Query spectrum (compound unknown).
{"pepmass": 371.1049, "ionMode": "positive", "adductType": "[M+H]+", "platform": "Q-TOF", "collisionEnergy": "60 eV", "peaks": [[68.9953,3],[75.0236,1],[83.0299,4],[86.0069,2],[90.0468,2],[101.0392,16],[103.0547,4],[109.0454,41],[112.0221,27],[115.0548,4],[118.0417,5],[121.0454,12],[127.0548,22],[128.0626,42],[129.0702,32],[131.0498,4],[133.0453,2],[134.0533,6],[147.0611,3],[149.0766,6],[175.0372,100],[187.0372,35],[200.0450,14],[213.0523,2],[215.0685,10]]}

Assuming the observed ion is [M+H]+, M is 371.1049 - 1.0073 = 370.0976 Da.
Tolerance 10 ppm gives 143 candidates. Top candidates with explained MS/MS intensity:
C16H16F2N2O6 -0.1 ppm, 100%
C14H18F4N2O3S +0.5 ppm, 100%
C17H17F3N2O2S +3.6 ppm, 100%
Same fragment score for C17H17F3N2O2S and C16H16F2N2O6; reported formula C17H17F3N2O2S (error +3.6 ppm, RDBE 9).
Identify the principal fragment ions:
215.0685 C11H10F3O+, loss of C6H8N2OS
200.0450 C10H7F3O+, loss of C7H11N2OS
187.0372 C9H6F3O+, loss of C8H12N2OS
175.0372 C8H6F3O+, loss of C9H12N2OS
129.0702 C10H9+, loss of C7H9F3N2O2S
128.0626 C10H8+, loss of C7H10F3N2O2S
115.0548 C9H7+, loss of C8H11F3N2O2S
Result: N-[(1S)-1-(1,3-thiazol-2-yl)ethyl]-1-[3-(trifluoromethoxy)phenyl]cyclobutane-1-carboxamide | C17H17F3N2O2S | CC(NC(=O)C1(c2cccc(OC(F)(F)F)c2)CCC1)c1nccs1
